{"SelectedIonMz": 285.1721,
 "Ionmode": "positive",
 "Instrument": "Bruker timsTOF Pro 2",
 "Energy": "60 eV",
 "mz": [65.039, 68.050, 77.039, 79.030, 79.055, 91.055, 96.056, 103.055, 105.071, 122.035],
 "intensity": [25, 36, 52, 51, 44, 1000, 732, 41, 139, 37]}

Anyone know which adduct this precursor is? [M+H]+
Mass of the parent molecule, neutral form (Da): 284.1637
Which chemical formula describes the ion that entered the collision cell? C16H21N4O+
Key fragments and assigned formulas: 105.071 C8H9+, 96.056 C4H6N3+, 91.055 C7H7+
State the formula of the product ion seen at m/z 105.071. C8H9+
How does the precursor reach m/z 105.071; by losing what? C8H12N4O
Are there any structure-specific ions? 91.055 = benzyl/tropylium, 77.039 = phenyl
Molecular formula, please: C16H20N4O
RDB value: 9
Detected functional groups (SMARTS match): urea; benzene ring
Structure, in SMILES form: CC(C)CC(NC(=O)Nc1cccnn1)c1ccccc1
